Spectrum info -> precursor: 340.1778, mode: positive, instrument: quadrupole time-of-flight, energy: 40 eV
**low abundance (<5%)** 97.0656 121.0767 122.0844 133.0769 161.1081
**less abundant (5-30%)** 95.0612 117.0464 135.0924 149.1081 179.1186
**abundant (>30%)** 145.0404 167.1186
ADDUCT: [M+H]+
CANDIDATE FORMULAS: C18H21N5O2 (+2.9 ppm), C18H29NOS2 (+4.3 ppm), C10H26ClN9S (-4.5 ppm); 32 CHNOPSFCl formulas within 10 ppm
FORMULA: C18H21N5O2
FRAGMENTS: 179.1186 C10H15N2O+; 167.1186 C9H15N2O+; 149.1081 C9H13N2+; 145.0404 C8H5N2O+; 135.0924 C8H11N2+; 121.0767 C7H9N2+; 117.0464 C7H5N2+; 95.0612 C5H7N2+
GROUPS: amide; pyridine; pyrazole
SMILES: Cn1nccc1C1OCCCC1CNC(=O)c1cc2cccnc2[nH]1
